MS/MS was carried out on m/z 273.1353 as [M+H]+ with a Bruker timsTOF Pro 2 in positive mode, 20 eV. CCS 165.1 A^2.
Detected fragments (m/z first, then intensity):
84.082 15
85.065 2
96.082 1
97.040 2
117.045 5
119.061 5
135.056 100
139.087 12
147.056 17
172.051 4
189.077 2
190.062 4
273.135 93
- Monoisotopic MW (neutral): 272.1273
- Peak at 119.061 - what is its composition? C7H7N2+
- Seeing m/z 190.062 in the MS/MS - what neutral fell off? C5H9N
- what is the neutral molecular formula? C14H16N4O2
- Which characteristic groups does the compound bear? nitrile, pyridine
- Inferred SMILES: Cc1ccn(Cc2noc(CC(C)C)n2)c(=O)c1C#N
